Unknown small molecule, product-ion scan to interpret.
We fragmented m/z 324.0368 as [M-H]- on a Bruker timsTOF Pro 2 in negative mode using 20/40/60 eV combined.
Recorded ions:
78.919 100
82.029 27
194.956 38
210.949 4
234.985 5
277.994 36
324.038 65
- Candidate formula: C13H16BrN3O2
- What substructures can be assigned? amide; lactam; aniline nitrogen; benzene ring; aryl bromide
- Predicted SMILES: CCNc1ccc(Br)cc1NC(=O)C1CCC(=O)N1
